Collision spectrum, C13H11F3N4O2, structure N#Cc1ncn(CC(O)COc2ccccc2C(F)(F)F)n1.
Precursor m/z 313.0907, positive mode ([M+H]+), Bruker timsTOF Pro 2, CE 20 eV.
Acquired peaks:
strong (>30%): 273.0785 [C13H10FN4O2+] 179.0506 [C10H8FO2+] 159.0444
medium (5-30%): 313.0906 [C13H12F3N4O2+] 151.0558 133.0513 [C6H5N4+] 131.0495 [C9H7O+] 95.0354 [C3H3N4+]
weak (<5%): 189.0526 [C9H8F3O+] 169.0459 [C9H7F2O+] 153.0352 121.0280
CCS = 163.5
